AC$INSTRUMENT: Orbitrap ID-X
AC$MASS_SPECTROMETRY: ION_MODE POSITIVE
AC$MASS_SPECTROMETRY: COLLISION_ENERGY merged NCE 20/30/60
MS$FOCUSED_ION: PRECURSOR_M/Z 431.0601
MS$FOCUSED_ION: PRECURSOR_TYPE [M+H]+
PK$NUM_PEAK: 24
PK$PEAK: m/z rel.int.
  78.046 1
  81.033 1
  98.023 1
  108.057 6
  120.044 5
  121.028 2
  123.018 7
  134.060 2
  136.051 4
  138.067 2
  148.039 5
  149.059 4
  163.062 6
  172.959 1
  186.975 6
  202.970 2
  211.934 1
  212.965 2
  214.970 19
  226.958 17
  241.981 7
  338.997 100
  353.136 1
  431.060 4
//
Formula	C20H19BrN2O4
Smiles	COc1cc(OC)c(C=NN2C(=O)C3C(C2=O)C2C=CC3C23CC3)cc1Br
